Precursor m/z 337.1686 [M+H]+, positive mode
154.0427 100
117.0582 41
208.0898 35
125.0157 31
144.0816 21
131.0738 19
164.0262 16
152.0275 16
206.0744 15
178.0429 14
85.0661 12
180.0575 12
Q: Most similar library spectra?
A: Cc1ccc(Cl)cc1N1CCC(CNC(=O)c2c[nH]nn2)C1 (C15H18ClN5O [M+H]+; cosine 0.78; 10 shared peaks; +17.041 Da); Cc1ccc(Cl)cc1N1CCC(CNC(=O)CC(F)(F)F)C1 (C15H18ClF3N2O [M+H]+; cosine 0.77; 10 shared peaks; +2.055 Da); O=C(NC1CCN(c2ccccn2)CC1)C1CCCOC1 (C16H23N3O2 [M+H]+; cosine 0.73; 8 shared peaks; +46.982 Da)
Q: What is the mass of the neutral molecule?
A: 336.1605
Q: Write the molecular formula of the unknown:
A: C18H25ClN2O2
Q: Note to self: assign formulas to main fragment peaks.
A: 208.0898 C12H15ClN+, 154.0427 C8H9ClN+, 144.0816 C10H10N+, 125.0157 C7H6Cl+, 117.0582 C8H7N+
Q: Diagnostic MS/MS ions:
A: 125.0157 = chlorobenzyl
Q: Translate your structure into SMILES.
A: Cc1ccc(Cl)cc1N1CCC(CNC(=O)C2CCOCC2)C1
Q: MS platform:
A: Bruker timsTOF Pro 2
Q: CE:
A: 60 eV
Q: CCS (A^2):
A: 183.2
